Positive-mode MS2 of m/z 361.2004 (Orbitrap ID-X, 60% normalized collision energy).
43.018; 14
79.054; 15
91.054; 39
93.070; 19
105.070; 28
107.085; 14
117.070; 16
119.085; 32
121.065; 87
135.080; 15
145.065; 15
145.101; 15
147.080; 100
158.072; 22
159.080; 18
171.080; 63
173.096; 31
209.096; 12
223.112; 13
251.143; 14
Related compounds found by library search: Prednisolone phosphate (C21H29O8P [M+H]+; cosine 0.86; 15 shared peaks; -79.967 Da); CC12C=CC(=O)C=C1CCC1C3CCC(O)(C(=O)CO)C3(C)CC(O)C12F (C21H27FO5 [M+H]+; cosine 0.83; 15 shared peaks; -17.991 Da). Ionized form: [M+H]+. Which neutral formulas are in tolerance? C21H28O5 (-1.5 ppm), C14H28N6O3S (-3.4 ppm), C16H31F3O3S (-4.1 ppm); 24 CHNOPSFCl formulas within 5 ppm. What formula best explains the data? C21H28O5. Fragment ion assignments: 171.080 C12H11O+, 147.080 C10H11O+, 121.065 C8H9O+. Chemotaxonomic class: Lipids and lipid-like molecules > Steroids and steroid derivatives > Hydroxysteroids. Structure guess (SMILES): CC12C=CC(=O)C=C1CCC1C2C(O)CC2(C)C1CCC2(O)C(=O)CO. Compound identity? prednisolone.
